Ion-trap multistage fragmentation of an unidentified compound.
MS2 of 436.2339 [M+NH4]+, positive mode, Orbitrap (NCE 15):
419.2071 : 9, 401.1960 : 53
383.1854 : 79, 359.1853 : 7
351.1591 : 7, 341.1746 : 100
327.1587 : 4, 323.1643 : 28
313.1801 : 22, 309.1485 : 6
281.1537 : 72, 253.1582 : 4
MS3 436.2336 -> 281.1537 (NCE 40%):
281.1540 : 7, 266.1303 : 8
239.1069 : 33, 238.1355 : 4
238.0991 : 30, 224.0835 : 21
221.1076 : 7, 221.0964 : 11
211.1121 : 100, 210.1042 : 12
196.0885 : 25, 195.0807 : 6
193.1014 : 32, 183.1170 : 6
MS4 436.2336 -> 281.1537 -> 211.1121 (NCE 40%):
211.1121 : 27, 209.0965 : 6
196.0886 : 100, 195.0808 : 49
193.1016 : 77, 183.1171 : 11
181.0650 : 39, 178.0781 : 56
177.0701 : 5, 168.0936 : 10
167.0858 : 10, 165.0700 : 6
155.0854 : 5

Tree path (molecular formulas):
C23H34NO7+ -(C4H13NO5)-> C19H21O2+ -(C4H6O)-> C15H15O+
{"formula": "C23H30O7", "smiles": "CC(C)c1cc(O)c2c(c1)C(O)C(OC(C)=O)C1C(C)(C(=O)OC)CCC(=O)C21C"}
